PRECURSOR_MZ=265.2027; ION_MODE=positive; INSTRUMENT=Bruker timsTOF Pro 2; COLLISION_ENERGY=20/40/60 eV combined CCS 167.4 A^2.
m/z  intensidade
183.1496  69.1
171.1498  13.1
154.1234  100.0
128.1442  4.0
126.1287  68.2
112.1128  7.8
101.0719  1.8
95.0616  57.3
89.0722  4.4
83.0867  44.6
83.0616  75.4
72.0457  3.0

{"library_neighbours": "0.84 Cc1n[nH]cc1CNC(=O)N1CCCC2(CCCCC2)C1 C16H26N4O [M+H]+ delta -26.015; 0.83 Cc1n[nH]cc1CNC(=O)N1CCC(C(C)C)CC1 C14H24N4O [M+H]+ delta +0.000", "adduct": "[M+H]+", "neutral_mass": "264.1950", "formula": "C14H24N4O", "fragments": "183.1496 C10H19N2O+; 154.1234 C9H16NO+; 126.1287 C8H16N+; 95.0616 C5H7N2+; 83.0616 C4H7N2+", "smiles": "CCN(C(=O)NCc1c[nH]nc1C)C1CCCCC1"}
